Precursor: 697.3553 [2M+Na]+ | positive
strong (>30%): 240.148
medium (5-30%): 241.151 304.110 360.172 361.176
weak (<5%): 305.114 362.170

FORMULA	C17H27N3O2S
FRAGMENTS	240.148 C13H19N3Na+
SMILES	CN1C2CCC1CN(c1ccc(S(=O)(=O)C(C)(C)C)nc1)CC2
INSTRUMENT	Bruker timsTOF Pro 2
COLLISION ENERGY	60 eV
CCS	261.0
